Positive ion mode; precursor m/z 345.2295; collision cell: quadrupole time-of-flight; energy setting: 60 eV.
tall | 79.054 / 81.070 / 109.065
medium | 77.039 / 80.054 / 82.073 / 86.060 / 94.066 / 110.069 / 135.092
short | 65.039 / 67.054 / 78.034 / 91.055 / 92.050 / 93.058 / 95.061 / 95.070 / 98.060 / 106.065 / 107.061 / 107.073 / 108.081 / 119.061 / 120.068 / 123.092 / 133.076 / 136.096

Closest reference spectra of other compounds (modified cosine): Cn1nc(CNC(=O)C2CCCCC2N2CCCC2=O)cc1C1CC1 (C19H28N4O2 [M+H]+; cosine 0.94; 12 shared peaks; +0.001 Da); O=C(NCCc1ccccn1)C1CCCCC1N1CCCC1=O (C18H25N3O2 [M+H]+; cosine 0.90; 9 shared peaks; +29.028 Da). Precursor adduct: [M+H]+. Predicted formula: C19H28N4O2. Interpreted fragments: 135.092 C8H11N2+; 109.065 C7H9O+; 94.066 C6H8N+; 91.055 C7H7+; 86.060 C4H8NO+; 81.070 C6H9+; 79.054 C6H7+; 77.039 C6H5+. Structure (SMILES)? Cn1nc(C2CC2)cc1CNC(=O)C1CCCCC1N1CCCC1=O.
